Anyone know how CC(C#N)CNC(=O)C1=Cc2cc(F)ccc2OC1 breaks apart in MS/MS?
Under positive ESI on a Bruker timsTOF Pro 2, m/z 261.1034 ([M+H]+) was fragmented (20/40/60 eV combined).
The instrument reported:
261.1053 = 7 = C14H14FN2O2+
207.0934 = 4
194.0618 = 11 = C10H9FNO2+
177.0353 = 100 = C10H6FO2+
176.0517 = 5 = C10H7FNO+
151.0548 = 6
149.0403 = 57 = C9H6FO+
133.0453 = 26 = C9H6F+
121.0452 = 11 = C8H6F+
107.0294 = 3 = C7H4F+
103.0544 = 4 = C8H7+
101.0389 = 27 = C8H5+
95.0298 = 4 = C6H4F+
86.0602 = 4 = C4H8NO+
75.0231 = 9 = C6H3+
68.0495 = 5 = C4H6N+
